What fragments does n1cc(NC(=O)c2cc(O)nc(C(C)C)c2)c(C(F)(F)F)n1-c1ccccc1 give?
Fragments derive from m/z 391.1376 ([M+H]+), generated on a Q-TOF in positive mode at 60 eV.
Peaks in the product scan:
strong (>30%): 77.039 91.055 93.058 118.066 136.076 137.084 140.051 141.057 156.082 355.101
medium (5-30%): 93.070 108.081
